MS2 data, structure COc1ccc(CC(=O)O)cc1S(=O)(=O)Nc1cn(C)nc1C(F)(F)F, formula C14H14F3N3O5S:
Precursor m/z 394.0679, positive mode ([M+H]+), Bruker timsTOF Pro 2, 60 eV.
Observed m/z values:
91.0549 999
94.0407 696
89.0396 696
77.0396 644
164.0439 589 C5H5F3N3+
144.0379 549
145.0449 532
105.0341 420 C7H5O+
107.0497 365 C7H7O+
121.0658 207
141.0018 181
95.0486 177
227.0729 124
117.0270 112
178.0777 112
201.0673 112
